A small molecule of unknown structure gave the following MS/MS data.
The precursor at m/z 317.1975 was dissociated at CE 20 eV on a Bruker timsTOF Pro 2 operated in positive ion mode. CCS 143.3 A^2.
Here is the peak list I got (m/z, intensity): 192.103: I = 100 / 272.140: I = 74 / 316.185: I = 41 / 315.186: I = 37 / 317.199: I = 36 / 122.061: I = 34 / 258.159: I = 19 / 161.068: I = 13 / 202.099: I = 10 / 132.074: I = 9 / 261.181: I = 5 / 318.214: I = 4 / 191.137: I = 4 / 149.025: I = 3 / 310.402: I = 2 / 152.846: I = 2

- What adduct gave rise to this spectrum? [M+H]+
- Neutral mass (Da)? 316.1899
- formula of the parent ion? C17H25N4O2+
- Determine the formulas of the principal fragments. 272.140 C15H18N3O2+; 258.159 C15H20N3O+; 192.103 C11H14NO2+; 122.061 C7H8NO+
- What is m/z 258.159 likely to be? C15H20N3O+
- Precursor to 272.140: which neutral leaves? C2H7N
- Give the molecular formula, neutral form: C17H24N4O2
- What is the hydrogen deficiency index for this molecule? 8
- Detected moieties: amide, imidazole
- In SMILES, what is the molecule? Cc1cc(C(=O)N(C)Cc2nccn2C)c(C)n1C1CCOC1
